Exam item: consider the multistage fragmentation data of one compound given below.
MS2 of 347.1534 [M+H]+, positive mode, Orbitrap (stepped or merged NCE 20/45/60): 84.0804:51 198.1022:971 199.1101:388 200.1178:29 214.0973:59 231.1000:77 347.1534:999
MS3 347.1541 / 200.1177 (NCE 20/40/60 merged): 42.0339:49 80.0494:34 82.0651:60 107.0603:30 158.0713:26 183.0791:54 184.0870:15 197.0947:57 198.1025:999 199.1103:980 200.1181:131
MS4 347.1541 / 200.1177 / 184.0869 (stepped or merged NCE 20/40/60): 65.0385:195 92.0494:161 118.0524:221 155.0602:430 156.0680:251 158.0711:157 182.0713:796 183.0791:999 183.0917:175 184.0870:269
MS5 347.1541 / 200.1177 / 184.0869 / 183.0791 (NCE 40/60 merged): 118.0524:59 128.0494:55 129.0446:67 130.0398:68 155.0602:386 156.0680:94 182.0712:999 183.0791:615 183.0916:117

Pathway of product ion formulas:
C17H23N4O2S+, minus C5H9NO2S gives C12H14N3+, minus CH4 gives C11H10N3+, minus H gives C11H9N3+
1. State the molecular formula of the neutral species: C17H22N4O2S
2. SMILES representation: Cc1cc(C)nc(Nc2ccc(S(=O)(=O)N3CCCCC3)cc2)n1
